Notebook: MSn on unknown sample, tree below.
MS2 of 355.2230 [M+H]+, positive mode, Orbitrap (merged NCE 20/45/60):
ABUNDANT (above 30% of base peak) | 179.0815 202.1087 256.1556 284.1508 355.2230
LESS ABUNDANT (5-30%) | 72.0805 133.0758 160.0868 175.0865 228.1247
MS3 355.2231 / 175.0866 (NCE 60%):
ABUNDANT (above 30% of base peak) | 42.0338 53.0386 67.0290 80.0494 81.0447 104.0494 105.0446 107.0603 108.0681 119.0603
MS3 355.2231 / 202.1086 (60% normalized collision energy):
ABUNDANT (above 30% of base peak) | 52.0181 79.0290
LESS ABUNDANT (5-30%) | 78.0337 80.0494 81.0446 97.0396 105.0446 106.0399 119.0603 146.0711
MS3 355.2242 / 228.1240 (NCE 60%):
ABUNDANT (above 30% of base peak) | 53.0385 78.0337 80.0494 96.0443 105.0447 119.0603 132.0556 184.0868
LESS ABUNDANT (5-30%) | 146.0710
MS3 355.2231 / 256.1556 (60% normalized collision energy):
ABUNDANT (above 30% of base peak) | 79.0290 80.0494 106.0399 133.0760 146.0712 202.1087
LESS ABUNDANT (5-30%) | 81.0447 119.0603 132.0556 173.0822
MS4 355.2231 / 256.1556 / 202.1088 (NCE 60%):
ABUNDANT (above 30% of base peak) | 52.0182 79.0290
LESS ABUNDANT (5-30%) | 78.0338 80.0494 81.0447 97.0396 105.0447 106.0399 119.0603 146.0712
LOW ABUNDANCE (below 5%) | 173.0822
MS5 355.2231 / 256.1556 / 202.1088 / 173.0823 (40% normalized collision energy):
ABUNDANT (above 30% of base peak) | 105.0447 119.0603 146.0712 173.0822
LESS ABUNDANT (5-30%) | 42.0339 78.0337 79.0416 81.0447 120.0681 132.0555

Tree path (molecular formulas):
C19H27N6O+, minus C9H16N4 gives C10H11N2O+
C19H27N6O+, minus C9H15NO gives C10H12N5+
C19H27N6O+, minus C7H13NO gives C12H14N5+
C19H27N6O+, minus C5H9NO gives C14H18N5+, minus C4H6 gives C10H12N5+, minus CH3N gives C9H9N4+
Question: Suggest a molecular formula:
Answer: C19H26N6O
Question: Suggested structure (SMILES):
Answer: C1CCCN1C(=O)C1CCN(c2cncc(-n3nc(C)cc3C)n2)CC1
